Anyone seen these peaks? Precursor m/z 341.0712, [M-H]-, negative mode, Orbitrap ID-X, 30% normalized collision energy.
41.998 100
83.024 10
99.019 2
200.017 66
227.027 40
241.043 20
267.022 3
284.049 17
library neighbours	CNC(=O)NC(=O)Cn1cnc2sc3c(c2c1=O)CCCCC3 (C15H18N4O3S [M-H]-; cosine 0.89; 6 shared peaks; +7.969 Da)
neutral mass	342.0787
formula	C16H14N4O3S
precursor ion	C16H13N4O3S-
diagnostic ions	41.998 = cyanate
name	N-(methylcarbamoyl)-2-(4-oxo-6-phenylthieno[2,3-d]pyrimidin-3-yl)acetamide
smiles	CNC(=O)NC(=O)Cn1cnc2sc(-c3ccccc3)cc2c1=O
